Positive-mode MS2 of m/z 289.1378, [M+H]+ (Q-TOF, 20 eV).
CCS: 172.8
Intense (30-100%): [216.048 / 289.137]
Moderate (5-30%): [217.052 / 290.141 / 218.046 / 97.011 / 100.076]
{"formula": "C16H20N2OS", "smiles": "CCN(CC)C(=O)c1ccc(NCc2cccs2)cc1"}
